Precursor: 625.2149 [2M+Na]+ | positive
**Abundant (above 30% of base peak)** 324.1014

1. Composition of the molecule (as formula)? C17H16FNO3
2. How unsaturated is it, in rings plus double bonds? 10
3. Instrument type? Bruker timsTOF Pro 2
4. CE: 20 eV
5. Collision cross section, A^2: 243.9
